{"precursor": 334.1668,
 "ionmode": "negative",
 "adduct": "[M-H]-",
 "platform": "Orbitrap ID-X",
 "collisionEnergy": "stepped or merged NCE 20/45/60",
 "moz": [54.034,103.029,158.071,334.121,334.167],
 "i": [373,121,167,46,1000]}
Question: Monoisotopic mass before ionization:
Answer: 335.1746
Question: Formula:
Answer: C19H21N5O
Question: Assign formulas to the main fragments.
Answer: 158.071 C9H8N3-
Question: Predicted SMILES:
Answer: CN(C)c1cccc(C(=O)NCc2cc(-c3cccnc3)nn2C)c1
